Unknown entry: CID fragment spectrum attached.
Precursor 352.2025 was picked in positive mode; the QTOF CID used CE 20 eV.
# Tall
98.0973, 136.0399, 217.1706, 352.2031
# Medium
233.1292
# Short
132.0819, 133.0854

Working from [M+H]+: M = 352.2025 - 1.0073 = 351.1952 Da.
formula_candidates=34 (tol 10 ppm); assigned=C21H25N3O2; error=+1.6 ppm; rdbe=11
Assigned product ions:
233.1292 C13H17N2O2+, loss of C8H9N
217.1706 C14H21N2+, loss of C7H5NO2
136.0399 C7H6NO2+, loss of C14H20N2
98.0973 C6H12N+, loss of C15H14N2O2
Substructures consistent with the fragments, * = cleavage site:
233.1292 *CC1CCN(C(=O)c2c[nH]c(=O)cc2C)CC1
217.1706 *N1CCC(CN2CCc3ccccc32)CC1
136.0399 *C(=O)c1c[nH]c(=O)cc1C
98.0973 *CC1CCN(*)CC1
Identity: 5-{4-[(2,3-dihydro-1H-indol-1-yl)methyl]piperidine-1-carbonyl}-4-methyl-1,2-dihydropyridin-2-one, C21H25N3O2, structure Cc1cc(=O)[nH]cc1C(=O)N1CCC(CN2CCc3ccccc32)CC1.
